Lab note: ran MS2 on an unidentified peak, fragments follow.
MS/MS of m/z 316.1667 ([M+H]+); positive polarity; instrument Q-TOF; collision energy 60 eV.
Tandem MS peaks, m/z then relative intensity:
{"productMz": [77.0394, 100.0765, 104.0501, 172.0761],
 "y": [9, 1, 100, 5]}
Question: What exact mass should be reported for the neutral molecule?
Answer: 315.1583
Question: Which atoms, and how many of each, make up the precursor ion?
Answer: C17H22N3O3+
Question: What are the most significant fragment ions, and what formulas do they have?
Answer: 172.0761 C11H10NO+, 104.0501 C7H6N+, 77.0394 C6H5+
Question: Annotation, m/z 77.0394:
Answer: C6H5+
Question: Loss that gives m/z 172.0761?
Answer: C6H12N2O2
Question: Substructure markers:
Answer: 77.0394 = phenyl
Question: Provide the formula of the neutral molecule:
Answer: C17H21N3O3
Question: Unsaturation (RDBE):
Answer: 9
Question: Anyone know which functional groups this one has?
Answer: amide; tertiary amine; benzene ring; morpholine
Question: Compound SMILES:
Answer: Cc1oc(-c2ccccc2)nc1CN1CCOC(C)C1C(N)=O
Question: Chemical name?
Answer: (2R,3S)-2-methyl-4-[(5-methyl-2-phenyl-1,3-oxazol-4-yl)methyl]morpholine-3-carboxamide
